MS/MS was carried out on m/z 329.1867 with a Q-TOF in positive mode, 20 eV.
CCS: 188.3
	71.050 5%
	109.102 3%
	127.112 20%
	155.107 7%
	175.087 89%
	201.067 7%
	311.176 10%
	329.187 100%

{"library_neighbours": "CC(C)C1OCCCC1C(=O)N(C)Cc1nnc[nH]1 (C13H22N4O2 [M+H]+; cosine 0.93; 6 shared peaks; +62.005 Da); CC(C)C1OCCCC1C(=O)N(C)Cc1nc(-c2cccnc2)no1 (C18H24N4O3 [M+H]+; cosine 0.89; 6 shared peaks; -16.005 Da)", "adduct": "[M+H]+", "neutral_mass": "328.1787", "candidate_formulas": "C19H24N2O3 (+2.2 ppm), C17H26F2N2S (+2.9 ppm), C12H21FN8O2 (+6.9 ppm); 37 CHNOPSFCl formulas within 10 ppm", "formula": "C19H24N2O3", "neutral_losses": "H2O (water) to 311.176", "groups": "amide; benzene ring", "smiles": "Cc1cnc(-c2cccc(NC(=O)C3CCCOC3C(C)C)c2)o1", "name": "rac-(2R,3R)-N-[3-(5-methyl-1,3-oxazol-2-yl)phenyl]-2-(propan-2-yl)oxane-3-carboxamide"}
